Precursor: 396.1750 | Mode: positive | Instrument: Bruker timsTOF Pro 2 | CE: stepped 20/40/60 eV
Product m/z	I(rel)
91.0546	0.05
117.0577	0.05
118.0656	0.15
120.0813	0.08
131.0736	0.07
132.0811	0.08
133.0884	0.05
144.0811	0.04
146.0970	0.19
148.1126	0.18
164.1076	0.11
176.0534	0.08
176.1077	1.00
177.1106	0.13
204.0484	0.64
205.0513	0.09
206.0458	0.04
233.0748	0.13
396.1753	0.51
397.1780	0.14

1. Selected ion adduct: [M+H]+
2. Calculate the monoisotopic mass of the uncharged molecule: 395.1667
3. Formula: C22H25N3O2S
4. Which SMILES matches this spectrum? Cc1cc(C)c2c(C)c(C(=O)NCc3ccccc3N3CCOCC3)sc2n1
5. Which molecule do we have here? 3,4,6-trimethyl-N-{[2-(morpholin-4-yl)phenyl]methyl}thieno[2,3-b]pyridine-2-carboxamide
